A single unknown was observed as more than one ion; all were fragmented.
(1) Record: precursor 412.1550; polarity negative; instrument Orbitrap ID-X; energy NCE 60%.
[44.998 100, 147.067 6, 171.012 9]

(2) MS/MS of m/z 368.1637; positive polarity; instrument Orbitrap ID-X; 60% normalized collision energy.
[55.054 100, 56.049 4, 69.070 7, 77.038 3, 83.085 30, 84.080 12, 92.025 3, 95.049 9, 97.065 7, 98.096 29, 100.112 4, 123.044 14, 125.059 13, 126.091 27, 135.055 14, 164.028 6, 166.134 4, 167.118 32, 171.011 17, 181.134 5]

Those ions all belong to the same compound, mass 367.1568 from 412.1550 as [M+HCOO]-; 367.1564 from 368.1637 as [M+H]+.
Top-ranked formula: C17H25N3O4S. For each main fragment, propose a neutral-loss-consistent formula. from the [M+HCOO]- precursor, 171.012 C7H7O3S-. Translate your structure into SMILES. COc1ccc(S(=O)(=O)N2CC(NC(=O)N3CCC(C)CC3)C2)cc1.
